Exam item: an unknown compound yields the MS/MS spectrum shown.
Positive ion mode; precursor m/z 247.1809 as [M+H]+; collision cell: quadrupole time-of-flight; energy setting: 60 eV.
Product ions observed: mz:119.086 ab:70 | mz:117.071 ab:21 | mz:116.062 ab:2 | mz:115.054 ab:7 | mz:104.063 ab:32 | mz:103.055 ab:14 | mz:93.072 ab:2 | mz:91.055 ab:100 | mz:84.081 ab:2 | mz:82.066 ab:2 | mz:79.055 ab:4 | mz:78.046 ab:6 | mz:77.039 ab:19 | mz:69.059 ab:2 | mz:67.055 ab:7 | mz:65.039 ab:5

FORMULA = C15H22N2O
NAME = N-(2-amino-2-cyclopropylethyl)-2-(2,5-dimethylphenyl)acetamide
SMILES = Cc1ccc(C)c(CC(=O)NCC(N)C2CC2)c1
